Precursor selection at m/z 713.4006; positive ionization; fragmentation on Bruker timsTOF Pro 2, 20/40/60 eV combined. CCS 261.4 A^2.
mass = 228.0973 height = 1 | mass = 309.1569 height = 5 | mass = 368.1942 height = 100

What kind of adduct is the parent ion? [2M+Na]+
Monoisotopic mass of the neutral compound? 345.2052
Determine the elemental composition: C19H27N3O3
Index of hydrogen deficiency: 8
Putative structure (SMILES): Cc1ccc(N2CCCC2)c(C(=O)N2CCCC(O)(CC(N)=O)C2)c1
